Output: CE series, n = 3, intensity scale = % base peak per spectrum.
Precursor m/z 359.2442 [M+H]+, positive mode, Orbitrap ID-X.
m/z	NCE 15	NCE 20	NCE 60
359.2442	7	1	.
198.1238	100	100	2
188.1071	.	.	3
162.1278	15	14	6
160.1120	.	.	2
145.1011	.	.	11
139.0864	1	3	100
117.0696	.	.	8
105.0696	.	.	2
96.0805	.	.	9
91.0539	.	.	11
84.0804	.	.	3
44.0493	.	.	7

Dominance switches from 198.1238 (C9H16N3O2+) to 139.0864 (C7H11N2O+) across the collision energy range.
{"fragments": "198.1238 C9H16N3O2+; 162.1278 C11H16N+; 145.1011 C11H13+; 139.0864 C7H11N2O+; 91.0539 C7H7+", "formula": "C20H30N4O2", "smiles": "CNC(=O)CN1CCC(NC(=O)N2CCC(c3ccccc3)CC2)CC1"}
